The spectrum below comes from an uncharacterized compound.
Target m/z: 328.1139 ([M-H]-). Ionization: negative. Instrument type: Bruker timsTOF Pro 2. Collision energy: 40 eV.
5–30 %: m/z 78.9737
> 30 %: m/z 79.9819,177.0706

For [M-H]- the neutral molecule weighs 328.1139 + 1.0073 = 329.1212.
A 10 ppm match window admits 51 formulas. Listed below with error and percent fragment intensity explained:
C14H20FN3O3S +0.7 ppm, 100%
C17H19N3O2S +4.2 ppm, 100%
C14H23N3O2S2 -6.1 ppm, 100%
C9H23N5O4S2 +6.2 ppm, 100%
In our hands C14H20FN3O3S and C17H19N3O2S covered the product ions equally; we went with C14H20FN3O3S (+0.7 ppm, RDBE 6).
Major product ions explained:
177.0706 C6H13N2O2S-, loss of C8H6FNO
79.9819 H2NO2S-, loss of C14H17FN2O
78.9737 HNO2S-, loss of C14H18FN2O
Match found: C14H20FN3O3S / NS(=O)(=O)CC1CCN(C(=O)NCc2cccc(F)c2)CC1
